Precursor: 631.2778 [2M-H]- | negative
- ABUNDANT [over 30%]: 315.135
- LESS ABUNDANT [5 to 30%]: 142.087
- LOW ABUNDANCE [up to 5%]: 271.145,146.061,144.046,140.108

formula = C17H20N2O4
groups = carboxylic acid, amide, lactam, benzene ring, piperidine
name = 2-{1-[2-(1-oxo-2,3-dihydro-1H-isoindol-2-yl)acetyl]piperidin-4-yl}acetic acid
smiles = N1(C(=O)CN2Cc3ccccc3C2=O)CCC(CC(=O)O)CC1
instrument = Bruker timsTOF Pro 2
collision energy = 20/40/60 eV combined
ccs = 240.4
